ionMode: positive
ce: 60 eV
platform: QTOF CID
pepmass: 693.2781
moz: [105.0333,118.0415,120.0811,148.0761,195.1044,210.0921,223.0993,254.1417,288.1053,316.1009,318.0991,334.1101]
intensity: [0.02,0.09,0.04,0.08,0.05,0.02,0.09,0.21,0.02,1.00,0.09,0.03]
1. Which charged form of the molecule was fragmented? [2M+H]+
2. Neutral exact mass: 346.1351
3. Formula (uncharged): C18H22N2O3S
4. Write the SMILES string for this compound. CCS(=O)(=O)c1ccc(N(C)Cc2ccc(C(=O)NC)cc2)cc1
